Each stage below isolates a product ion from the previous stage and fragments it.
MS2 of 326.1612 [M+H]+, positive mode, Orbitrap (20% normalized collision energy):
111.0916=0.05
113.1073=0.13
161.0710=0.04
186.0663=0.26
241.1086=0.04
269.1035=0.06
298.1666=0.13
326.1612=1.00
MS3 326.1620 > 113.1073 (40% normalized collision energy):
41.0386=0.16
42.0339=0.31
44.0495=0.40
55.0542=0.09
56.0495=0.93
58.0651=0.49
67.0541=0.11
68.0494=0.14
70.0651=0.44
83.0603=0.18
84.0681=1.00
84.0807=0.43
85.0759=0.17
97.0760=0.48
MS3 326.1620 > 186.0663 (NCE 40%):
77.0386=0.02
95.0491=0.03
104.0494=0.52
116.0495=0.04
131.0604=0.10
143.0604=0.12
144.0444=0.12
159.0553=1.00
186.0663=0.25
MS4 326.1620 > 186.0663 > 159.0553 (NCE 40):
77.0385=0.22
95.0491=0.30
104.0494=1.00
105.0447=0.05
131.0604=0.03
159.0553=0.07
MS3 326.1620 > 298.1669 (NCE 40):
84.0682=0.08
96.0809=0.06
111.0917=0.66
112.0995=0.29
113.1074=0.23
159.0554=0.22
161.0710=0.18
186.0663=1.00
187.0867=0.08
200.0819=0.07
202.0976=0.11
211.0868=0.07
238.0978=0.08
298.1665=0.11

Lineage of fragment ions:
C17H20N5O2+ -(C11H7N3O2)-> C6H13N2+
C17H20N5O2+ -(C7H12N2O)-> C10H8N3O+ -(CHN)-> C9H7N2O+
C17H20N5O2+ -(CO)-> C16H20N5O+
FORMULA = C17H19N5O2
NAME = 1-cyclopropyl-4-[5-methyl-2-(4H-1,2,4-triazol-4-yl)benzoyl]piperazin-2-one
SMILES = c1(-n2cnnc2)ccc(C)cc1C(=O)N1CCN(C2CC2)C(=O)C1
